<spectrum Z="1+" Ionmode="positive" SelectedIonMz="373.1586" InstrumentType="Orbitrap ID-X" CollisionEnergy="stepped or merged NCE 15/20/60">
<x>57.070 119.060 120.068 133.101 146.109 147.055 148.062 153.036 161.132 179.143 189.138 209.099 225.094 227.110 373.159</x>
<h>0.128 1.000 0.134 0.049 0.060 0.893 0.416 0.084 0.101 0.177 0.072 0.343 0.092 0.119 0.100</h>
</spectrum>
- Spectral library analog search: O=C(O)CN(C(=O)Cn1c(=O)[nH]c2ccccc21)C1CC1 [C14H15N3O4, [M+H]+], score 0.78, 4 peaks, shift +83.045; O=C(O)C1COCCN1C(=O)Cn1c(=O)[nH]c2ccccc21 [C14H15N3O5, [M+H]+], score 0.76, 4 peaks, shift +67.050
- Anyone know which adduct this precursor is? [M+H]+
- Anyone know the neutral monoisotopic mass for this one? 372.1508
- Formulas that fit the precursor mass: C20H21F5O (+0.2 ppm), C20H24N2O3S (+1.5 ppm), C16H23F2N4O2P (-3.6 ppm), C13H18F6N6 (+4.3 ppm); 47 CHNOPSFCl formulas within 5 ppm
- Assigned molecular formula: C20H24N2O3S
- Assigned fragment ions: 227.110 C12H19O2S+; 209.099 C12H17OS+; 161.132 C12H17+; 148.062 C8H8N2O+; 147.055 C8H7N2O+; 120.068 C7H8N2+; 119.060 C7H7N2+; 57.070 C4H9+
- Telltale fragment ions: 57.070 = butyl cation
- Groups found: lactam; aniline nitrogen; sulfonamide; benzene ring
- Top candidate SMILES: N1C(=O)CN(S(=O)(=O)c2c(C)cc(C(C)(C)C)cc2C)c2ccccc21
- Title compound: 4-(4-tert-butyl-2,6-dimethylphenyl)sulfonyl-1,3-dihydroquinoxalin-2-one
